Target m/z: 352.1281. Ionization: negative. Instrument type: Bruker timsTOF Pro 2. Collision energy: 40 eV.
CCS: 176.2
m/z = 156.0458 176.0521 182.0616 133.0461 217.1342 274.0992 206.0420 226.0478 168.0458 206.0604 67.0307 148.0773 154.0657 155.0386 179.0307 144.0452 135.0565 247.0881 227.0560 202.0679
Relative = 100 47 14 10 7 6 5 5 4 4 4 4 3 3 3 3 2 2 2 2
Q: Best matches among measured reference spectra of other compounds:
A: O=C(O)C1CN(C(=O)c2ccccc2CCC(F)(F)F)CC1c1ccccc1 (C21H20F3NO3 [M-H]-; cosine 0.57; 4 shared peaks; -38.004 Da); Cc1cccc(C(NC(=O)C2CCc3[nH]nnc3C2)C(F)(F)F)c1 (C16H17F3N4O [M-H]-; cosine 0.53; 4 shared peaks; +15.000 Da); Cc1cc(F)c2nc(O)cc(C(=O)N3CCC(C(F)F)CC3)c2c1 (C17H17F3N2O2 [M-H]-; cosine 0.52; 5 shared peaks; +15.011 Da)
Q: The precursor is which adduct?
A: [M-H]-
Q: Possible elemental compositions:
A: C17H18F3N3O2 (+0.8 ppm), C11H23N5O6S (-4.3 ppm), C19H25ClFNS (-7.5 ppm), C15H17F6N3 (+7.7 ppm); 66 CHNOPSFCl formulas within 10 ppm
Q: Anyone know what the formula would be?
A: C17H18F3N3O2
Q: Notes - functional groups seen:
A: amide; alcohol; benzene ring; pyrazole; trifluoromethyl
Q: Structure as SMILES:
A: O=C(NC1CC(O)C1n1cccn1)c1ccccc1CCC(F)(F)F
Q: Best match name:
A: N-[(1S,2R,3R)-3-hydroxy-2-(1H-pyrazol-1-yl)cyclobutyl]-2-(3,3,3-trifluoropropyl)benzamide
